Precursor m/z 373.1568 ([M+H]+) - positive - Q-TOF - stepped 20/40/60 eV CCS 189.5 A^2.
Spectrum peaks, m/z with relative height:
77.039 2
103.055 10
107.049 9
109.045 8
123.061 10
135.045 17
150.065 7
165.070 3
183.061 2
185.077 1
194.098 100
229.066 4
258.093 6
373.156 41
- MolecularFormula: C20H21FN2O4
- Putative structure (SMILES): O=C(O)c1ccc(CNC(=O)C(c2ccccc2F)N2CCOCC2)cc1
